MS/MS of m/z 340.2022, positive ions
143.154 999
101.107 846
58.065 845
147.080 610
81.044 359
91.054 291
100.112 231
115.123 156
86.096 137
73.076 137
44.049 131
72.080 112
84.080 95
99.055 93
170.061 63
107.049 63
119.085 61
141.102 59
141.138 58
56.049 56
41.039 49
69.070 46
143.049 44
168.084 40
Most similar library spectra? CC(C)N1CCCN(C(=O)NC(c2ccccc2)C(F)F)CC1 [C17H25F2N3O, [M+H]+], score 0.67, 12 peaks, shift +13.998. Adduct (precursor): [M+H]+. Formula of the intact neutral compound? C17H26FN3O3. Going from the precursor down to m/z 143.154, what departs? C9H8FNO3. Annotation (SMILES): COc1cc(F)c(NC(=O)N2CCCN(C(C)C)CC2)cc1OC. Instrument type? Orbitrap ID-X. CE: NCE 60.
